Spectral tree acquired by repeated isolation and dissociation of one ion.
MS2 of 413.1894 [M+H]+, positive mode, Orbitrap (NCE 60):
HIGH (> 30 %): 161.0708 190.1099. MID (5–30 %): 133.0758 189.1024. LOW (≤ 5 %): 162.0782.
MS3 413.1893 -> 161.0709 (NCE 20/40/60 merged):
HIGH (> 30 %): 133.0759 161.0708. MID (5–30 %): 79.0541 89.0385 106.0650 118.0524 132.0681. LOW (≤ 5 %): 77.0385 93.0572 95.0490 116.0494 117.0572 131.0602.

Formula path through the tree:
C23H29N2O3S+ -(C14H20O2S)-> C9H9N2O+
FORMULA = C23H28N2O3S
SMILES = c1(NS(=O)(=O)c2ccc(C3CCCCC3)cc2)ccc2c(c1)CCC(=O)N2CC
NAME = 4-CYCLOHEXYL-N-(1-ETHYL-2-OXO-1,2,3,4-TETRAHYDROQUINOLIN-6-YL)BENZENE-1-SULFONAMIDE
